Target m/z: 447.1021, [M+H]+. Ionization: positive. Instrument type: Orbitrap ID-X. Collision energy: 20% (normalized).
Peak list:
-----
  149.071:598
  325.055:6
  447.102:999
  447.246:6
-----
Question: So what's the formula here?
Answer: C20H23BrN4O3
Question: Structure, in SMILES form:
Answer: O=C(NCCN1CCN(C(=O)COc2ccc(Br)cc2)CC1)c1ccccn1
